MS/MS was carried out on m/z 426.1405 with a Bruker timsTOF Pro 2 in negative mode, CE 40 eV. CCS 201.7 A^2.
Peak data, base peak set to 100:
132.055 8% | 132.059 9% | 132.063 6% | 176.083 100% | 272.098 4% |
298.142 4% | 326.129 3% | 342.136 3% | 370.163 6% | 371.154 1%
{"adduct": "[M+Cl]-", "neutral_mass": "391.1707", "candidate_formulas": "C20H23F2N3O3 (+0.9 ppm), C15H29F3NO5P (-6.3 ppm), C15H29ClF3N3OS (+10.0 ppm); 95 CHNOPSFCl formulas within 10 ppm", "formula": "C20H23F2N3O3", "smiles": "CC1Cc2c(C(=O)NC3(c4ccc(F)cc4F)CCOCC3)n[nH]c2C(C)O1"}
